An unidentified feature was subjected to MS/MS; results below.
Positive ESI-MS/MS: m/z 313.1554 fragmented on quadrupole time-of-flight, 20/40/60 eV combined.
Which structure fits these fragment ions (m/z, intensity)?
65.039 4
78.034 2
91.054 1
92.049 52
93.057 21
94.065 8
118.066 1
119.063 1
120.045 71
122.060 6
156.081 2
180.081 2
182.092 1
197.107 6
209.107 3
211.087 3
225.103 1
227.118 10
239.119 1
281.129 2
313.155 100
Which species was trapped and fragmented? [M+H]+. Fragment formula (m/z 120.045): C7H6NO+. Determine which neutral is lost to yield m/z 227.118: C4H6O2. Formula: C18H20N2O3. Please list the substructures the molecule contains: ester, amide, methoxy, benzene ring, pyridine. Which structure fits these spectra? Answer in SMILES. COC(=O)CCN(C(=O)c1ccc(C)nc1)c1ccccc1C.
